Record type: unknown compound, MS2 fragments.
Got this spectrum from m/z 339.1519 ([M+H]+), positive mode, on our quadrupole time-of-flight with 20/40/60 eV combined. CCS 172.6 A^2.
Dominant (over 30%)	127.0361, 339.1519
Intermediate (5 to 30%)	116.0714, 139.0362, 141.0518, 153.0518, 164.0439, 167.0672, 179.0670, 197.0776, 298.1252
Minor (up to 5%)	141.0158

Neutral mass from [M+H]+: 339.1519 - 1.0073 = 338.1446 Da.
Got 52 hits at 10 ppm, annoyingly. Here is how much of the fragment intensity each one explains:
C12H26N4O3S2 0.0 ppm, 100%
C17H20F2N2O3 +1.3 ppm, 100%
C12H18N8O4 -1.4 ppm, 100%
C11H22N4O8 +2.5 ppm, 97%
C10H17F3N8O2 +5.8 ppm, 95%
Coverage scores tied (C17H20F2N2O3, C12H18N8O4); formula set to C17H20F2N2O3 (+1.3 ppm, RDBE 8).
With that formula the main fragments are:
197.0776 C11H11F2O+, loss of C6H10N2O2
167.0672 C10H9F2+, loss of C7H12N2O3
153.0518 C9H7F2+, loss of C8H14N2O3
141.0518 C8H7F2+, loss of C9H14N2O3
127.0361 C7H5F2+, loss of C10H16N2O3
Possible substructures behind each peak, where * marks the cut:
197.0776 *C1(c2ccc(F)cc2F)CCOCC1
Compound: C(=O)(NC1CN(C(C)=O)C1)C1(c2ccc(F)cc2F)CCOCC1; Formula: C17H20F2N2O3
